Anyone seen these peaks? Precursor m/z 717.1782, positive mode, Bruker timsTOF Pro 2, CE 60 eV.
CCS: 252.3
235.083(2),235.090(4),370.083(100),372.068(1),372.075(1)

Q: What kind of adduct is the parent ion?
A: [2M+Na]+
Q: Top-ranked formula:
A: C16H17N3O4S
Q: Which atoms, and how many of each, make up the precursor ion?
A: C32H34N6NaO8S2+
Q: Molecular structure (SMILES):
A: CNS(=O)(=O)c1ccc2c(c1)N(Cc1ccccc1[N+](=O)[O-])CC2
